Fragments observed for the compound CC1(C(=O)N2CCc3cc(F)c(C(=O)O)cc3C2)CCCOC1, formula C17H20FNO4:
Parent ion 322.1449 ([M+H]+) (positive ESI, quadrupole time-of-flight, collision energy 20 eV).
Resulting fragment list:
99.0808/100(C6H11O+)  127.0757/9(C7H11O2+)  178.0664/30(C10H9FNO+)  322.1450/41(C17H21FNO4+)
